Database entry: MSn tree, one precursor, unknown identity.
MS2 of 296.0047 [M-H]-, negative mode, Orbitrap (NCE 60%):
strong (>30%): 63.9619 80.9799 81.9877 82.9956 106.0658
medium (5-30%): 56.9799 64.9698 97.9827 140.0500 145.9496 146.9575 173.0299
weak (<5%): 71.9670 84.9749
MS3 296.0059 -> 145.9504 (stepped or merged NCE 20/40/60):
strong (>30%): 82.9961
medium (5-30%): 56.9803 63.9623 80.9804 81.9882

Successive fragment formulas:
C12H10NO4S2- -(C8H8NO2)-> C4H2O2S2-
FORMULA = C12H11NO4S2
SMILES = CN(c1ccccc1)S(=O)(=O)c1csc(C(=O)O)c1
